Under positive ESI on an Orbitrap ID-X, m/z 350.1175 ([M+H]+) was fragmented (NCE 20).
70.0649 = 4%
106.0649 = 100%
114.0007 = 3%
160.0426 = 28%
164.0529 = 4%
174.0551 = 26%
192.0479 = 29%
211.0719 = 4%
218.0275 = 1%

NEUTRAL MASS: 349.1096
FORMULA: C16H19N3O4S
CLASS: Organoheterocyclic compounds > Lactams > Beta lactams
SMILES: N12C(=O)C(NC(=O)C(N)c3ccccc3)C1SC(C)(C)C2C(=O)O
NAME: Ampicillin
